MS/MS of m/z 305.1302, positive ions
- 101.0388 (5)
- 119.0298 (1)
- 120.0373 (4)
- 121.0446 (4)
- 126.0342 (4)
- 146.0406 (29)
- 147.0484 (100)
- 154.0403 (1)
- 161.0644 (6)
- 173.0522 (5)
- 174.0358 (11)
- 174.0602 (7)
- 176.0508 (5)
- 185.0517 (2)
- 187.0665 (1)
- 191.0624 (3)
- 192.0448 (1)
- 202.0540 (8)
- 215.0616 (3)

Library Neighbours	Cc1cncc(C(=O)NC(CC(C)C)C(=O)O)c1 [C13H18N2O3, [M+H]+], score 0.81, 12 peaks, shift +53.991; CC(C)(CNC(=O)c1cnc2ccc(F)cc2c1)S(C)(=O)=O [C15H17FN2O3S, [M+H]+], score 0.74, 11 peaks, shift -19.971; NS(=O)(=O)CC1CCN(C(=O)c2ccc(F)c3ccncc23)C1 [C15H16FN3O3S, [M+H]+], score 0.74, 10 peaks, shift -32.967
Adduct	[M+H]+
Candidate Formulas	C16H17FN2O3 (+2.0 ppm), C13H22Cl2N4 (+2.5 ppm), C10H19F3N2O5 (-5.5 ppm), C7H22FN6O2PS (-5.7 ppm), C9H20N8S2 (-7.6 ppm); 44 CHNOPSFCl formulas within 10 ppm
Formula	C16H17FN2O3
Groups	carboxylic acid, amide, benzene ring, pyridine, aryl fluoride
Smiles	CC(C)CC(NC(=O)c1ccc(F)c2ccncc12)C(=O)O
Instrument	Bruker timsTOF Pro 2
Collision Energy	60 eV
Ccs	174.4
